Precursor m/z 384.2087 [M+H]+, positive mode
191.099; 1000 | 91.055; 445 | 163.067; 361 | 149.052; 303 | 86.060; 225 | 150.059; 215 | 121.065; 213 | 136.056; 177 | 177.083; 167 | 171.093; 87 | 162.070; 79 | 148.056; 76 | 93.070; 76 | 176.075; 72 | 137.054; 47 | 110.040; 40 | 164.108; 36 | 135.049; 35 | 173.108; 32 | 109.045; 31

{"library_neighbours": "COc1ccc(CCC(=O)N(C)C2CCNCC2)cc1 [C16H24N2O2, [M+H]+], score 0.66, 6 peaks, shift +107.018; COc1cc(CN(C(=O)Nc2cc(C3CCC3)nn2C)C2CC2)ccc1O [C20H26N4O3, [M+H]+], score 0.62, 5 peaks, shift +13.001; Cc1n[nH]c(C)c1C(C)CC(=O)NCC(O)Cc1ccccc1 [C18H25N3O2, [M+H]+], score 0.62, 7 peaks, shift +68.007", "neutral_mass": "383.2009", "formula": "C22H26FN3O2", "fragments": "191.099 C11H12FN2+, 163.067 C9H8FN2+, 91.055 C7H7+", "smiles": "CN(C)C(=O)COc1ccccc1CN1CCN(C2CC2)c2ccc(F)cc21", "name": "2-{2-[(4-cyclopropyl-7-fluoro-1,2,3,4-tetrahydroquinoxalin-1-yl)methyl]phenoxy}-N,N-dimethylacetamide", "instrument": "Bruker timsTOF Pro 2", "collision_energy": "60 eV", "ccs": "190.5"}
